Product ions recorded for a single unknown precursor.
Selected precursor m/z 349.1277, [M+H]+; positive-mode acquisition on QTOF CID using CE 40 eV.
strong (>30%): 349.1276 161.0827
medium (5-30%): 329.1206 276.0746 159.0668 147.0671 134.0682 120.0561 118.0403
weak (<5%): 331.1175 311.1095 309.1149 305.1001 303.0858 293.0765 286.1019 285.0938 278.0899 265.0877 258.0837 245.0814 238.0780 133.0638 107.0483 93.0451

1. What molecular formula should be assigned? C17H15F3N4O
2. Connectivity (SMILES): FC(F)(F)c1cccc(C2CN(c3ncnc4[nH]ccc34)CCO2)c1
